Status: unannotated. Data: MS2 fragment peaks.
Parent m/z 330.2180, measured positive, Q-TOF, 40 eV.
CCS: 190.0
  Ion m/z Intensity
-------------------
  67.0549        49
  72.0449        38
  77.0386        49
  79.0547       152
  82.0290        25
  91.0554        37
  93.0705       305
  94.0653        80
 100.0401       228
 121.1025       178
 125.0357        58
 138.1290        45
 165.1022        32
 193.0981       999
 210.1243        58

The [M+H-H2O]+ assignment implies a neutral mass of 330.2180 + 17.0033 = 347.2213 Da.
10 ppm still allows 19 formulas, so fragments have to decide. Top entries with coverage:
C19H29N3O3 +1.1 ppm, 99%
C16H30FN3O4 -2.1 ppm, 56%
C14H30ClN7O +3.6 ppm, 89%
C13H30N7O2P +4.1 ppm, 88%
C12H26FN9O2 +5.6 ppm, 88%
C19H29N3O3 was retained as the molecular formula: +1.1 ppm, RDBE 7, best fragment agreement.
Candidate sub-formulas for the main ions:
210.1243 C10H16N3O2+, loss of C9H12
193.0981 C10H13N2O2+, loss of C9H15N
125.0357 C5H5N2O2+, loss of C14H23N
121.1025 C9H13+, loss of C10H15N3O2
94.0653 C6H8N+, loss of C13H20N2O2
93.0705 C7H9+, loss of C12H19N3O2
79.0547 C6H7+, loss of C13H21N3O2
Structural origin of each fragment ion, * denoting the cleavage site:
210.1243 *N(*)C(=O)CCc1nnc(C2CCCC2)o1
193.0981 *C(=O)CCc1nnc(C2CCCC2)o1
125.0357 *C(=O)CCc1nnc(*)o1
Output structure O=C(CCc1nnc(C2CCCC2)o1)N1CCC2(O)CCCCC2C1, formula C19H29N3O3.
